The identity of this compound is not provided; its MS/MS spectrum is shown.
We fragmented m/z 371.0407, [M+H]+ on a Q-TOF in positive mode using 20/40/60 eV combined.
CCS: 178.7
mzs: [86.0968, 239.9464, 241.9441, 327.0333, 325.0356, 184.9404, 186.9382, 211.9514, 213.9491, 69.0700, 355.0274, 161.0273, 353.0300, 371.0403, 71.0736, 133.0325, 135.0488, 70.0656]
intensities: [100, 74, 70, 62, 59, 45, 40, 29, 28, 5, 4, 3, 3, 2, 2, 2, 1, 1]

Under [M+H]+, neutral M equals 371.0407 - 1.0073 = 370.0334 Da.
Elemental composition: C15H16BrFN2O3, +1.6 ppm, RDBE 8.
Subformula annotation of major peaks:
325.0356 C14H15BrFN2O+, loss of formic acid (or H2O + CO) (CH2O2)
239.9464 C9H4BrFNO+, loss of C6H13NO2
211.9514 C8H4BrFN+, loss of C7H13NO3
86.0968 C5H12N+, loss of C10H5BrFNO3
69.0700 C5H9+, loss of C10H8BrFN2O3
Everything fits CC(C)(C)C(NC(=O)c1cc2c(F)cc(Br)cc2[nH]1)C(=O)O, a C15H16BrFN2O3 molecule.
